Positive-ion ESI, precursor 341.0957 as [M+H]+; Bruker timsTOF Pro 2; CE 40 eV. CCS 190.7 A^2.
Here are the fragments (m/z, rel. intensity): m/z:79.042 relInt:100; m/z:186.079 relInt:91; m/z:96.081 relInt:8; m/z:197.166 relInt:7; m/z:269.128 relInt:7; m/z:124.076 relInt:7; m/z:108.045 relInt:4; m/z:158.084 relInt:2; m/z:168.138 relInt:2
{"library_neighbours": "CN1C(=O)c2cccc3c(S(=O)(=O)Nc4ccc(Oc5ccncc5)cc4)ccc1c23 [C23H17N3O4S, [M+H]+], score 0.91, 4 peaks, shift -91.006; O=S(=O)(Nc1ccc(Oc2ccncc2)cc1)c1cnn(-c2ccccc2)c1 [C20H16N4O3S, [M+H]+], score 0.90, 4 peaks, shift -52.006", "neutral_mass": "340.0882", "candidate_formulas": "C18H16N2O3S (+0.8 ppm), C8H12ClF3N10 (-0.8 ppm), C9H20Cl2F2N4O3 (+1.1 ppm); 96 CHNOPSFCl formulas within 10 ppm", "formula": "C18H16N2O3S", "fragments": "186.079 C11H10N2O+, 108.045 C6H6NO+, 79.042 C5H5N+", "groups": "aniline nitrogen; sulfonamide; benzene ring; pyridine", "name": "3-methyl-N-[4-(pyridin-4-yloxy)phenyl]benzene-1-sulfonamide", "smiles": "Cc1cccc(S(=O)(=O)Nc2ccc(Oc3ccncc3)cc2)c1"}
